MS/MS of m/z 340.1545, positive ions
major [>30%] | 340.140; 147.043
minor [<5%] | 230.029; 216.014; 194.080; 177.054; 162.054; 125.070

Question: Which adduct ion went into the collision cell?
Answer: [M+H]+
Question: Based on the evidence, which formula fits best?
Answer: C20H21NO4
Question: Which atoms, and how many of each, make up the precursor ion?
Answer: C20H22NO4+
Question: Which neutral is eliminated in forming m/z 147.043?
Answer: C11H15NO2
Question: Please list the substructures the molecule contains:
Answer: amide, benzene ring, furan
Question: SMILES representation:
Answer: CC(C)c1ccc(OCC(=O)NCc2ccc(-c3ccco3)o2)cc1
Question: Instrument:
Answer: Orbitrap ID-X
Question: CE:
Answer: 20% (normalized)
